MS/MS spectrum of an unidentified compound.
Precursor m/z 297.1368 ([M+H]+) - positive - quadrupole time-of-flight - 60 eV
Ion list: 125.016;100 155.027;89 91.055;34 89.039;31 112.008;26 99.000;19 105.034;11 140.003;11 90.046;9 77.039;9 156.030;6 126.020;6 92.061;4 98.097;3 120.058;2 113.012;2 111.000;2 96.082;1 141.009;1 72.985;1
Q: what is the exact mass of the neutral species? 296.1292
Precursor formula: C15H22ClN2O2+
Calculated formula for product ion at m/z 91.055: C7H7+
Elemental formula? C15H21ClN2O2
Which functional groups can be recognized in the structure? amide; methoxy; tertiary amine; benzene ring; piperidine; aryl chloride
Write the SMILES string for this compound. COc1ccc(Cl)c(CN2CCCCC2(C)C(N)=O)c1
